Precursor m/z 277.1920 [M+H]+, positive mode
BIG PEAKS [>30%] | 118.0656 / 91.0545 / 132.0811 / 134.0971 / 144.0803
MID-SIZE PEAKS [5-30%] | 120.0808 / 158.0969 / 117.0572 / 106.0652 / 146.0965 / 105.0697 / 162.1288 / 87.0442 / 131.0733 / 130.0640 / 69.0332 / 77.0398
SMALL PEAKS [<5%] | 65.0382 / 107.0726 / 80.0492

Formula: C16H24N2O2
Smiles: CCC1CN(C)c2ccccc2CN1CCCC(=O)O
Instrument: Bruker timsTOF Pro 2
Collision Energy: 60 eV
Ccs: 162.0
